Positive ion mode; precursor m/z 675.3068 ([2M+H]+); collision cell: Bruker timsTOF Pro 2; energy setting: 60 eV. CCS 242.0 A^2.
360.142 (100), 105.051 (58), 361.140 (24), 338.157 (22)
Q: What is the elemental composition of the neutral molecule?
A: C18H21F2NO3
Q: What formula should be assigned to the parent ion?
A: C36H43F4N2O6+
Q: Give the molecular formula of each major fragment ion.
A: 105.051 C5H7F2+
Q: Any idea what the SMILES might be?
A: CC1(C(=O)N2CCC(c3ccccc3C(=O)O)CC2)CC(F)(F)C1
